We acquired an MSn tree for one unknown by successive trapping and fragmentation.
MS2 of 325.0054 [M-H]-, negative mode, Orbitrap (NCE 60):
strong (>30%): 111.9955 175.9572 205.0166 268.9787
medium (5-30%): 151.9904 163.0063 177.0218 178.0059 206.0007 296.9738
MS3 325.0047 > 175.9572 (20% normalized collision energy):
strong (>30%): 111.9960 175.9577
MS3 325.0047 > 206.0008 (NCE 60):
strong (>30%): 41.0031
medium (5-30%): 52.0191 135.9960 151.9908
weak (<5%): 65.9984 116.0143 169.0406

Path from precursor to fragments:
C13H10ClN2O4S- -(C8H7NO2)-> C5H3ClNO2S-
So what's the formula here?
C13H11ClN2O4S
Annotated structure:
O=S(=O)(Nc1ccc2c(c1)OCCO2)c1ccc(Cl)nc1
